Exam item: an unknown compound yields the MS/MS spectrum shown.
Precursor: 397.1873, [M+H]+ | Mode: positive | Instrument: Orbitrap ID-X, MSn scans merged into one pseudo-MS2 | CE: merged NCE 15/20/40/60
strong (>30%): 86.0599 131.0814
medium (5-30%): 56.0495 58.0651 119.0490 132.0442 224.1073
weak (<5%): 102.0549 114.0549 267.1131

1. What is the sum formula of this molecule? C21H24N4O4
2. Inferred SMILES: Cc1ccc(C(=O)Nc2cccc(CNC(=O)N3CCOC(C(N)=O)C3)c2)cc1
